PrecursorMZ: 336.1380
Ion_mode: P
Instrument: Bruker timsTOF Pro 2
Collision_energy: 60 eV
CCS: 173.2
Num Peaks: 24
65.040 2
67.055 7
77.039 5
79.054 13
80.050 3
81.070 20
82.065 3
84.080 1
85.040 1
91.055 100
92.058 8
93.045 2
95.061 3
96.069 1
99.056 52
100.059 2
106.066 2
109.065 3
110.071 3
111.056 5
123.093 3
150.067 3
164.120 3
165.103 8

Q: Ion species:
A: [M+H]+
Q: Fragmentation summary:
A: 165.103 C9H13N2O+; 111.056 C5H7N2O+; 99.056 C4H7N2O+; 91.055 C7H7+; 81.070 C6H9+; 79.054 C6H7+; 77.039 C6H5+; 67.055 C5H7+
Q: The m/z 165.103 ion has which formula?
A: C9H13N2O+
Q: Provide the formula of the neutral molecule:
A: C16H21N3O3S
Q: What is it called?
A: 2-methyl-N-[(1S,3R)-3-[(5-methyl-1,3,4-oxadiazol-2-yl)methyl]cyclopentyl]benzene-1-sulfonamide
Q: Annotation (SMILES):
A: Cc1nnc(CC2CCC(NS(=O)(=O)c3ccccc3C)C2)o1
